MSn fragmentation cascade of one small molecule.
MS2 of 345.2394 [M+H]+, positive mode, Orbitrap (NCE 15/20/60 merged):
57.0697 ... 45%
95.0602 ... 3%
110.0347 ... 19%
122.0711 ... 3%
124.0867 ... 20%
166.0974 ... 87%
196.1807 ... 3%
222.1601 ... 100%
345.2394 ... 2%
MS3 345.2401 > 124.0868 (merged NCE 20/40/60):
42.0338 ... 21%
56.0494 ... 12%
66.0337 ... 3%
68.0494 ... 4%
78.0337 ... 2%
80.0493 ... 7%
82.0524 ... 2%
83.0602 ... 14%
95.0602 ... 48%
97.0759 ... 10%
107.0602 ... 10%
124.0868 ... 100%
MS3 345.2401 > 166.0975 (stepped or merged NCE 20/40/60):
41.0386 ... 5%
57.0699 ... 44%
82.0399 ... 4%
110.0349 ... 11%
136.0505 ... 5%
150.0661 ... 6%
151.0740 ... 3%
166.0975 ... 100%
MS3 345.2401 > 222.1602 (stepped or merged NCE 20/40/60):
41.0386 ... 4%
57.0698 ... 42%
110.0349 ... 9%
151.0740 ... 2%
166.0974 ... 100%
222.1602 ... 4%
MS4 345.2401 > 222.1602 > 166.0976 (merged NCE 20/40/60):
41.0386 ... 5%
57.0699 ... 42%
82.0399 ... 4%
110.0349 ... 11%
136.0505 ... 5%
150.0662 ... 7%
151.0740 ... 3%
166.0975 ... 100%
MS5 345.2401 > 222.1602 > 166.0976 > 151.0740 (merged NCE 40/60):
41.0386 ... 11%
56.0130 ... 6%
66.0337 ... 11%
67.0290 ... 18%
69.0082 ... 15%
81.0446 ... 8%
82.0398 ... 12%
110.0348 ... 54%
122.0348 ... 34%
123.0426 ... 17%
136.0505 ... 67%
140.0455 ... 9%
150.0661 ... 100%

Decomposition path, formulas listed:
C18H29N6O+ -(C12H19N3O)-> C6H10N3+
C18H29N6O+ -(C10H17N3)-> C8H12N3O+
C18H29N6O+ -(C6H9N3)-> C12H20N3O+ -(C4H8)-> C8H12N3O+ -(CH3)-> C7H9N3O+
formula	C18H28N6O
smiles	Cc1nccc(CNC(=O)Nc2cc(C(C)(C)C)nn2C(C)(C)C)n1
